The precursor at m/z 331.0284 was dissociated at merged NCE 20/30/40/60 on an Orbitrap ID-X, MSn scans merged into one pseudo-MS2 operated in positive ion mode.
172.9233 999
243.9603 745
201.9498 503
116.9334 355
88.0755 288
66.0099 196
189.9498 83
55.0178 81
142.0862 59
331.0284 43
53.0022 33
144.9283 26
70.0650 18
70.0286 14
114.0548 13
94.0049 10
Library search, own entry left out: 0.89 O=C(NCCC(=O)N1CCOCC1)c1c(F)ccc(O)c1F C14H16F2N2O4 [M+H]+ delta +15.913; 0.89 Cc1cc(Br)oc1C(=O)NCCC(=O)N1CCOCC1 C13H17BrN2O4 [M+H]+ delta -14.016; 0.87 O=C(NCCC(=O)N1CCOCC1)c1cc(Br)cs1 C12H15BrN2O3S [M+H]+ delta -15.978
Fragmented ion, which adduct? [M+H]+
Molecular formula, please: C12H15BrN2O4
Annotate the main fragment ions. 243.9603 C8H7BrNO3+; 201.9498 C6H5BrNO2+; 189.9498 C5H5BrNO2+; 172.9233 C5H2BrO2+; 116.9334 C3H2Br+; 88.0755 C4H10NO+; 66.0099 C4H2O+; 55.0178 C3H3O+
Substructures: amide, morpholine, furan, aryl bromide
Assigned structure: C1CN(C(=O)CCNC(=O)c2ccc(Br)o2)CCO1
Compound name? 5-bromo-N-[3-(morpholin-4-yl)-3-oxopropyl]furan-2-carboxamide
